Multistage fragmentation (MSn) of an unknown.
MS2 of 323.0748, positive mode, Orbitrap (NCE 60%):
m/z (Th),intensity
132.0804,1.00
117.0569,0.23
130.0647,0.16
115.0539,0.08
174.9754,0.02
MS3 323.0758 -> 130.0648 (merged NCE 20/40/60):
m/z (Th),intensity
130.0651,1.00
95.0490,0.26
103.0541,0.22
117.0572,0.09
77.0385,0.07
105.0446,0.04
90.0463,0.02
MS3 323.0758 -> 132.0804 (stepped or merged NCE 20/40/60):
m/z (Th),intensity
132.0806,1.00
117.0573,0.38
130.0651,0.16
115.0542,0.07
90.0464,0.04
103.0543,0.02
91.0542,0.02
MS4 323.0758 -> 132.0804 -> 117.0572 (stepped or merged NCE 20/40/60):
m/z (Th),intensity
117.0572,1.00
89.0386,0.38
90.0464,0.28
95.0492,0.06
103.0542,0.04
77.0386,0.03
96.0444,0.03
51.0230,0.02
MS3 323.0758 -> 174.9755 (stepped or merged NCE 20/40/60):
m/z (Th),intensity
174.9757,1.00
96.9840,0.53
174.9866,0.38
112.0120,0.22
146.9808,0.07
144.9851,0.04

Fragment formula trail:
C16H14ClF2N2O+ -(C7H6ClF2NO)-> C9H8N+
C16H14ClF2N2O+ -(C7H4ClF2NO)-> C9H10N+ -(CH3)-> C8H7N+
C16H14ClF2N2O+ -(C9H12N2)-> C7H2ClF2O+
Adduct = [M+H]+
Formula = C16H13ClF2N2O
Smiles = O=C(NC1CCc2ncccc2C1)c1cc(F)c(Cl)cc1F
